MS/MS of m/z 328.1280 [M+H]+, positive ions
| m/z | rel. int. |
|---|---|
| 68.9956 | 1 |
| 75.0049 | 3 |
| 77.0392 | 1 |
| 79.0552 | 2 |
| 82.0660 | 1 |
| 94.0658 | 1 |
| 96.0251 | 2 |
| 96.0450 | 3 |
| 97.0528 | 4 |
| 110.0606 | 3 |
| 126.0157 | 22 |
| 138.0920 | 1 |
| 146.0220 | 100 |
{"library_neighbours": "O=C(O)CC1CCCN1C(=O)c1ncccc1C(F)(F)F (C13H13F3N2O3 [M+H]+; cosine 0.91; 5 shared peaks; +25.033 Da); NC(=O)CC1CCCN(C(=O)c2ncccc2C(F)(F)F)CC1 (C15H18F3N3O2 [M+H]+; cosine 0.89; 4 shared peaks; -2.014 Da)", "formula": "C15H16F3N3O2", "smiles": "CN1CC2C(CCCN2C(=O)c2ncccc2C(F)(F)F)C1=O", "instrument": "Bruker timsTOF Pro 2", "collision_energy": "60 eV", "ccs": "168.6"}
